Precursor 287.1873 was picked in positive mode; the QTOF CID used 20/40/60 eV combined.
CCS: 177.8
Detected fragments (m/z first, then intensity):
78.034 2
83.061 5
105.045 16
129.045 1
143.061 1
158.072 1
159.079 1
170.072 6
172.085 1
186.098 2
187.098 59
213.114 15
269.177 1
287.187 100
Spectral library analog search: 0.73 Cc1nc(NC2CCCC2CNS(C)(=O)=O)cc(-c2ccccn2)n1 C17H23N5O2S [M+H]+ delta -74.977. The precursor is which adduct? [M+H]+. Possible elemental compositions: C16H22N4O (+2.3 ppm), C14H27N2O2P (-3.5 ppm), C13H26N4OS (-9.5 ppm); 11 CHNOPSFCl formulas within 10 ppm. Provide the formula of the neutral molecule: C16H22N4O. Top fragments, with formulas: 213.114 C12H13N4+; 187.098 C10H11N4+; 170.072 C10H8N3+. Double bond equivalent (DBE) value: 8. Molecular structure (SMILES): Cc1cc(NC(CO)CC(C)C)nc(-c2ccncc2)n1.
